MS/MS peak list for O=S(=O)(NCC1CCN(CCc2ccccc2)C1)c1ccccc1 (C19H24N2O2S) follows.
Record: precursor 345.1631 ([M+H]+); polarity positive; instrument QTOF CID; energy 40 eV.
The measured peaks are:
strong (>30%): 105.0707 [C8H9+]
medium (5-30%): 77.0396 [C6H5+] 79.0552 [C6H7+] 103.0549 [C8H7+] 253.1016 [C12H17N2O2S+] 345.1643 [C19H25N2O2S+]
weak (<5%): 141.0012 [C6H5O2S+] 210.0594 [C10H12NO2S+]
